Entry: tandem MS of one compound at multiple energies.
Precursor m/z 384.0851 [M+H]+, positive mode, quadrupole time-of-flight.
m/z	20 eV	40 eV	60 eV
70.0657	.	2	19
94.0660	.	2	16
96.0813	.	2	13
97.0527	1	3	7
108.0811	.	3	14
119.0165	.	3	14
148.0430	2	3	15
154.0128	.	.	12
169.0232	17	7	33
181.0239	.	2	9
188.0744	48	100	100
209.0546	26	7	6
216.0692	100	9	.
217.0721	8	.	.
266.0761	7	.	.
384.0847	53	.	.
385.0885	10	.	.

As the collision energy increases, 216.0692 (C9H14NO3S+) gives way to 188.0744 (C8H14NO2S+) as the dominant ion.
1. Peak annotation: 216.0692 C9H14NO3S+; 188.0744 C8H14NO2S+; 169.0232 C7H6FN2S+; 154.0128 C7H5FNS+; 148.0430 C5H10NO2S+; 119.0165 C4H7O2S+; 108.0811 C7H10N+; 96.0813 C6H10N+
2. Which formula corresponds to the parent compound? C16H18FN3O3S2
3. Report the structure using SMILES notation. O=C(CN(C1CC1)C1CCS(=O)(=O)C1)Nc1nc2ccc(F)cc2s1
